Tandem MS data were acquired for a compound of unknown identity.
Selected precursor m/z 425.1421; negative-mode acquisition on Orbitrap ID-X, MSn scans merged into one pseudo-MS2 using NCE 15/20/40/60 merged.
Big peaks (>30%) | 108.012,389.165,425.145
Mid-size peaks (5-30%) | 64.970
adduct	[M+Cl]-
neutral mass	390.1726
precursor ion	C19H26ClN4O3S-
neutral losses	ClH (hydrogen chloride) to 389.165
formula	C19H26N4O3S
groups	amide, sulfonamide, benzene ring, piperidine, pyrazole
smiles	CCNS(=O)(=O)c1ccc(C)c(C(=O)N2CCCCC2c2ccnn2C)c1
